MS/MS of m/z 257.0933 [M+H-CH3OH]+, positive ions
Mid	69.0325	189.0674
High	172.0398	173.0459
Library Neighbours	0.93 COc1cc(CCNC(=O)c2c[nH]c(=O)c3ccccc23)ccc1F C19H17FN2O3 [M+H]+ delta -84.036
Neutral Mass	288.1110
Candidate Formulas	C15H16N2O4 (+4.3 ppm), C13H13FN6O (-4.3 ppm), C11H20F3O3P (+7.0 ppm); 36 CHNOPSFCl formulas within 10 ppm
Formula	C15H16N2O4
Precursor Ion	C14H13N2O3+
Rdbe	9
Smiles	COC(=O)CC(C)NC(=O)c1ccc(-c2cnco2)cc1
Instrument	Bruker timsTOF Pro 2
Collision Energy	20 eV
